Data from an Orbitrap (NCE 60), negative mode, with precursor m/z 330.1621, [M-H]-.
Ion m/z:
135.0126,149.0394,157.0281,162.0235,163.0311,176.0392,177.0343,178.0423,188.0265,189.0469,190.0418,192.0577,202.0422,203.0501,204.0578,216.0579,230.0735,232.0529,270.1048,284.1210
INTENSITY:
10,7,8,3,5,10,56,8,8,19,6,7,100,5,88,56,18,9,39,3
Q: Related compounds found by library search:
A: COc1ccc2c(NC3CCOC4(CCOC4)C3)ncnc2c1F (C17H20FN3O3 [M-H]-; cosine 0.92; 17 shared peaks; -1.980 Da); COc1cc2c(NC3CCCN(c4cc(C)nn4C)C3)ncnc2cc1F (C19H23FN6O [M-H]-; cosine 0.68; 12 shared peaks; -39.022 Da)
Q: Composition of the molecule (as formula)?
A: C18H22FN3O2
Q: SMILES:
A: c1cc(OC)c(F)c2ncnc(NC3CCOC4(CCCC4)C3)c12
